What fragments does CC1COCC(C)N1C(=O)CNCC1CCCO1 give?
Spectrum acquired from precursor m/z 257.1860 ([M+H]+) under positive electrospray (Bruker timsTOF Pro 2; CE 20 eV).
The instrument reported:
70.065 (13), 114.092 (100), 116.107 (33), 257.186 (59)
CCS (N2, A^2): 165.5
